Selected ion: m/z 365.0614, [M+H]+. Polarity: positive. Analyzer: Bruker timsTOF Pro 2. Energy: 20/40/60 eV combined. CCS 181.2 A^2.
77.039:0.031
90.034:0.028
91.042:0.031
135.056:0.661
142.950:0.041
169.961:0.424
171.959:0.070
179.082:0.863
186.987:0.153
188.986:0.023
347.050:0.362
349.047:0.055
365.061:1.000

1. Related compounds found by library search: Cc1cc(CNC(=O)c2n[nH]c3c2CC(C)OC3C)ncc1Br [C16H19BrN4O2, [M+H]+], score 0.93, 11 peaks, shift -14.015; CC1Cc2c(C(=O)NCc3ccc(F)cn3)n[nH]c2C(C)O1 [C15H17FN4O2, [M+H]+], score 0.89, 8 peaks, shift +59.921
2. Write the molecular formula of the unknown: C15H17BrN4O2
3. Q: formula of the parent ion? C15H18BrN4O2+
4. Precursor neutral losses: H2O (water) to 347.050
5. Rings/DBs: 9
6. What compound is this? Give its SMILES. CC1Cc2c(C(=O)NCc3ccc(Br)cn3)n[nH]c2C(C)O1
7. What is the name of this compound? rac-(5R,7S)-N-[(5-bromopyridin-2-yl)methyl]-5,7-dimethyl-1H,4H,5H,7H-pyrano[3,4-c]pyrazole-3-carboxamide
